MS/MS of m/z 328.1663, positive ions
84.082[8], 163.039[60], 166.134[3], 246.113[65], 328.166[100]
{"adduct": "[M+H]+", "neutral_mass": "327.1583", "formula": "C18H21N3O3", "smiles": "Cc1cnn(C2CCCN(C(=O)c3ccc(CC(=O)O)cc3)C2)c1", "instrument": "Bruker timsTOF Pro 2", "collision_energy": "20 eV", "ccs": "182.9"}
